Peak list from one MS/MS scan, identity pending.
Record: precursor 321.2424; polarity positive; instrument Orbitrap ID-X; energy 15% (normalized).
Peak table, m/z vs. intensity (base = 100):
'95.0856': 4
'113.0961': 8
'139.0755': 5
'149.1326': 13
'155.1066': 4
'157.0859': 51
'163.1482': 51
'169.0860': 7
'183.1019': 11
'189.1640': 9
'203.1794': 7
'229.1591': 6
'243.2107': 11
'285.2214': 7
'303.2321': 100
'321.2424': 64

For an [M+H]+ ion, the uncharged species has mass 321.2424 - 1.0073 = 320.2351 Da.
We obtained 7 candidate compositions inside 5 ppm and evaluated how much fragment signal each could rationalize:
C20H32O3 -0.1 ppm, 96%
C13H32N6OS -2.2 ppm, 42%
C15H33ClN4O +2.6 ppm, 39%
C14H33N4O2P +3.2 ppm, 50%
C17H33FO4 -3.6 ppm, 37%
m/z 157.0859 unexplained by C14H33N4O2P; explained by C20H32O3 as C8H13O3+.
The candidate C20H32O3 wins on explained fragment intensity; error -0.1 ppm, RDBE 5.
With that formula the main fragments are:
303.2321 C20H31O2+, loss of water (H2O)
243.2107 C18H27+, loss of C2H6O3
189.1640 C14H21+, loss of C6H12O3
183.1019 C10H15O3+, loss of C10H18
169.0860 C9H13O3+, loss of C11H20
163.1482 C12H19+, loss of C8H14O3
157.0859 C8H13O3+, loss of C12H20
149.1326 C11H17+, loss of C9H16O3
113.0961 C7H13O+, loss of C13H20O2
Structural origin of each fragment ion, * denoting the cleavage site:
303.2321 *C(=O)CC1(C)CCC2(O1)C(C)=CCC1C(C)(C)CCCC12C
189.1640 *C1(*)C(C)=CCC2C(C)(C)CCCC21C
183.1019 *C=C(C)C1(*)CCC(C)(CC(=O)O)O1
Which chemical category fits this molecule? Lipids and lipid-like molecules > Prenol lipids > Diterpenoids
Source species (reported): Grindelia hirsutula, Grindelia squarrosa, Grindelia nana, Grindelia camporum and 7 more
Identity: Grindelic acid, C20H32O3, structure CC1=CCC2C(C)(C)CCCC2(C)C12CCC(C)(CC(=O)O)O2.
